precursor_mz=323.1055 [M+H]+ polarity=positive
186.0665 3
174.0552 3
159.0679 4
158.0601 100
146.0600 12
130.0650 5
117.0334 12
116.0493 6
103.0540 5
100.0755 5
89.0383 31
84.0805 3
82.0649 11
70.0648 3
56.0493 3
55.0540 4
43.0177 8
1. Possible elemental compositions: C13H20FO6P (+0.2 ppm), C18H15ClN4 (-0.9 ppm), C15H18N2O4S (-1.6 ppm), C9H21Cl2FN4O3 (+2.3 ppm), C19H10N6 (+4.7 ppm); 36 CHNOPSFCl formulas within 5 ppm
2. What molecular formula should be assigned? C15H18N2O4S
3. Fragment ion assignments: 158.0601 C10H8NO+, 146.0600 C9H8NO+, 82.0649 C5H8N+
4. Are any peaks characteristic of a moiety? 70.0648 = pyrrolinium (proline/pyrrolidine immonium)
5. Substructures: alcohol, sulfonamide, benzene ring, pyrrolidine
6. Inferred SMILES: Cc1nc(-c2ccc(S(=O)(=O)N3CCC(CO)C3)cc2)co1
7. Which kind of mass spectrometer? Orbitrap ID-X
8. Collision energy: NCE 60
